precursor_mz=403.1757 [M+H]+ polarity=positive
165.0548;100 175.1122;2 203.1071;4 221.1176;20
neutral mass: 402.1679
candidate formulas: C13H28F2N6O2S2 (+0.3 ppm), C17H23N8O2P (+0.7 ppm), C14H28ClFN4O6 (+0.7 ppm), C22H26O7 (+1.4 ppm), C18H25F3N4OS (-4.2 ppm); 65 CHNOPSFCl formulas within 5 ppm
formula: C22H26O7
fragments: 221.1176 C13H17O3+, 203.1071 C13H15O2+, 165.0548 C9H9O3+
class: Azaphilones
groups: ester; ketone; phenol; alcohol; methoxy; benzene ring
smiles: CCCC1=CC2=C(CO1)C(=O)C(C)(O)C(OC(=O)c1c(C)cc(OC)cc1O)C2
instrument: Orbitrap ID-X
collision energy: NCE 20
